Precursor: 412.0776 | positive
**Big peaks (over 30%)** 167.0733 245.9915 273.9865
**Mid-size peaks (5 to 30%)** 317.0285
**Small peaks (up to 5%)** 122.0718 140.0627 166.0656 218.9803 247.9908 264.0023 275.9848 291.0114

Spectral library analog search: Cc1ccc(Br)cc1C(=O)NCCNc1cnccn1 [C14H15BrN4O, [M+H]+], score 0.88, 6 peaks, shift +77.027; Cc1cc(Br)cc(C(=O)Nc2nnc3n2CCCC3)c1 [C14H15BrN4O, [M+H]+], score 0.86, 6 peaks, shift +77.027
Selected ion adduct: [M+H]+
Monoisotopic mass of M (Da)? 411.0695
Molecular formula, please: C19H18BrN5O
Which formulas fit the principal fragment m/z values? 273.9865 C13H9BrNO+; 245.9915 C12H9BrN+; 167.0733 C12H9N+
Connectivity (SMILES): Cc1nc(-c2cccc(Br)c2)ccc1C(=O)NCCNc1ncccn1
Instrument: Bruker timsTOF Pro 2
CE: 40 eV
Collision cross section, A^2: 200.1
